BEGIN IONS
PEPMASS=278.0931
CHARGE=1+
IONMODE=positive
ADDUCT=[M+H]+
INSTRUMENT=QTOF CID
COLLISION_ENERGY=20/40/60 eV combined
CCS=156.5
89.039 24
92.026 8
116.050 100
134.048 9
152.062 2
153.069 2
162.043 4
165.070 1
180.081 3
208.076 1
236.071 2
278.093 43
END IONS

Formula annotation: C16H11N3O2. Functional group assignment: nitrile; benzene ring. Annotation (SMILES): N#Cc1ccccc1COc1cccc(-c2nnco2)c1.
